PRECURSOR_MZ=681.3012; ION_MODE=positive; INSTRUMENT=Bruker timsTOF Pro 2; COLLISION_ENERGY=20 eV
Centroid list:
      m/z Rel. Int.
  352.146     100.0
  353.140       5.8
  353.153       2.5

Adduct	[2M+Na]+
Formula	C15H21F2N3O3
